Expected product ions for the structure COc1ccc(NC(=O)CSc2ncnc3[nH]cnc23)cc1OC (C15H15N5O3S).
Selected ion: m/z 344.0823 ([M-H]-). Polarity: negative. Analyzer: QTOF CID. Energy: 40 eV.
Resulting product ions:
92.026;8 117.021;49[C5HN4-] 118.029;3[C7H4NO-] 119.037;67[C5H3N4-] 122.025;20 132.045;15[C8H6NO-] 137.049;6 150.001;58 151.008;85[C5H3N4S-] 163.008;33[C6H3N4S-] 165.025;18[C6H5N4S-] 191.004;100[C7H3N4OS-] 212.058;5 240.053;80 255.076;42 270.100;11
CCS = 179.5
